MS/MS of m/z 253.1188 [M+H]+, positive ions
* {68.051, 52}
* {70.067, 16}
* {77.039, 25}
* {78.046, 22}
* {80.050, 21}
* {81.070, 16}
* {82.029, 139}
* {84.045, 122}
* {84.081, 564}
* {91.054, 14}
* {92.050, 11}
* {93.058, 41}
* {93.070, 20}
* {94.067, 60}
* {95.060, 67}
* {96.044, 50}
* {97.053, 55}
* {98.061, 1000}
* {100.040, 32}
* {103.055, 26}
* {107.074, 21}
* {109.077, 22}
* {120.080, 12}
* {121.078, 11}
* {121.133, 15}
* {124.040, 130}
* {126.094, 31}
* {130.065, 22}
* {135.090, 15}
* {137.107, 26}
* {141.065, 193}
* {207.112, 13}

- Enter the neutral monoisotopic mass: 252.1110
- Best-fit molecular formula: C12H16N2O4
- Exercise: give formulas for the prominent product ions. 141.065 C6H9N2O2+, 124.040 C6H6NO2+, 98.061 C5H8NO+, 84.081 C5H10N+, 82.029 C4H4NO+
- Deduced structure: Cc1nc(C)c(C(=O)NC2(C(=O)O)CCCC2)o1
- MS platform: Bruker timsTOF Pro 2
- Collision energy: 60 eV
- Collision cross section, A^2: 163.1
